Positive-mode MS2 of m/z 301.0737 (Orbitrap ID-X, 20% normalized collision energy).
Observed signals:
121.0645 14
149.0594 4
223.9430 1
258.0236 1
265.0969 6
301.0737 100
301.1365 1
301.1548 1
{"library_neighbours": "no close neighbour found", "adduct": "[M+H]+", "candidate_formulas": "C15H13N2O3P (+0.1 ppm), C16H13ClN2O2 (-0.4 ppm), C7H14F5N2O3P (+0.7 ppm), C10H14F2O8 (+2.5 ppm), C11H16ClF3N2S (-3.5 ppm); 25 CHNOPSFCl formulas within 5 ppm", "formula": "C16H13ClN2O2", "precursor_ion": "C16H14ClN2O2+", "rdbe": "11", "smiles": "c1cc(C(=O)Cn2c(Cl)nc3ccccc32)ccc1OC"}
